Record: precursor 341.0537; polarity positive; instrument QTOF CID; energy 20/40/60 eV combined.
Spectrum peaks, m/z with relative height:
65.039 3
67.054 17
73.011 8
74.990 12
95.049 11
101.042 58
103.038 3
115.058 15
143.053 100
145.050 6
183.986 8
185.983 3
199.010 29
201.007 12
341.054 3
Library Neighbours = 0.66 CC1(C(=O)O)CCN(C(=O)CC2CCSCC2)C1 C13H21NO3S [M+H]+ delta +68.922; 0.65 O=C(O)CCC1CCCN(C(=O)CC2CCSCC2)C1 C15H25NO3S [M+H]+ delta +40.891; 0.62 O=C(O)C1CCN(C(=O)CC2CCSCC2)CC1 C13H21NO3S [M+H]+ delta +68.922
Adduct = [M+H]+
Candidate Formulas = C19H11F2O2P (-0.1 ppm), C14H13ClN2O6 (+0.6 ppm), C15H17ClN2OS2 (-1.9 ppm); 130 CHNOPSFCl formulas within 10 ppm
Formula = C15H17ClN2OS2
Precursor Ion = C15H18ClN2OS2+
Smiles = CSCC1(CC(=O)N(C)c2nc3cc(Cl)ccc3s2)CC1
